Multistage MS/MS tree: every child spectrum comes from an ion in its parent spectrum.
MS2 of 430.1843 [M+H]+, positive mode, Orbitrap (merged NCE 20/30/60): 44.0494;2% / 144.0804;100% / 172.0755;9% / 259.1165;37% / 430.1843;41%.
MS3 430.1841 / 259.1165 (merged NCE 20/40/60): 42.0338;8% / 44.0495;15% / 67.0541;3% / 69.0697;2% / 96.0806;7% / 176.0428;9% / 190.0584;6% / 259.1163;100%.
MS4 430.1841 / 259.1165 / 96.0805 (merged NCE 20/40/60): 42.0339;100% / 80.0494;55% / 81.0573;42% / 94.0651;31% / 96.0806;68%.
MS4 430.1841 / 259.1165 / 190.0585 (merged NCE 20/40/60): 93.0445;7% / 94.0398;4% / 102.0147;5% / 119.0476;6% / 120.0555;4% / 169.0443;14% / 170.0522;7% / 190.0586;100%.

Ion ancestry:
C22H23F3N5O+, minus C11H9NO gives C11H14F3N4+, minus C5H4F3N3 gives C6H10N+
C22H23F3N5O+, minus C11H9NO gives C11H14F3N4+, minus C4H7N gives C7H7F3N3+
- Candidate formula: C22H22F3N5O
- Report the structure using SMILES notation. c1ccc2c(CC(=O)N3CC4CN(c5nccc(C(F)(F)F)n5)CC4C3)cn(C)c2c1
